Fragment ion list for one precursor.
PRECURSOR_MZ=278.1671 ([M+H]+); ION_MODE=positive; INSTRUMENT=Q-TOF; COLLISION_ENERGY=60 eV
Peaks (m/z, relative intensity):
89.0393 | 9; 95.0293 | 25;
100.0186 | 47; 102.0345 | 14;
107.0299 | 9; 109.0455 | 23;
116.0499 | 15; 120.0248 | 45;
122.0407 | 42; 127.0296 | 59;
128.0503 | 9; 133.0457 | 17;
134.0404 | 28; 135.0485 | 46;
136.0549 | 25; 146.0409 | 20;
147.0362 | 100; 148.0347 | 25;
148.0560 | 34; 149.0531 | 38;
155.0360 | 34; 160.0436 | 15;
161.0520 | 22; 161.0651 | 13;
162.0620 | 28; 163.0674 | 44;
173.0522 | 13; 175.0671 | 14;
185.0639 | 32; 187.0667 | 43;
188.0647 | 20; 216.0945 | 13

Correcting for [M+H]+, the parent compound comes out at 278.1671 - 1.0073 = 277.1598 Da.
The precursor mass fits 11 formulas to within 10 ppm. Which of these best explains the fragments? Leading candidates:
C15H20FN3O +2.8 ppm, 71%
C8H17F2N9 +8.4 ppm, 38%
C10H23N5O2S +9.3 ppm, 60%
Peak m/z 149.0531 is consistent with C8H6FN2+, a subformula of C15H20FN3O but not of C10H23N5O2S.
Selected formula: C15H20FN3O (error +2.8 ppm, RDBE 7).
What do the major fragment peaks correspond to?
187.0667 C11H8FN2+, loss of C4H13NO
163.0674 C9H8FN2+, loss of C6H13NO
149.0531 C8H6FN2+, loss of C7H15NO
147.0362 C8H4FN2+, loss of C7H17NO
135.0485 C8H6FN+, loss of C7H15N2O
127.0296 C8H3N2+, loss of C7H18FNO
122.0407 C7H5FN+, loss of C8H16N2O
120.0248 C7H3FN+, loss of C8H18N2O
100.0186 C7H2N+, loss of C8H19FN2O
Fragment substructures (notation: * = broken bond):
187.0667 *CN(CC(*)C)c1cccc(F)c1C#N
122.0407 *c1cccc(F)c1C#N
120.0248 *c1cccc(F)c1C#N
100.0186 *c1cccc(*)c1C#N
So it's CC(O)CN1CCN(c2cccc(F)c2C#N)CC1C, which fits C15H20FN3O.
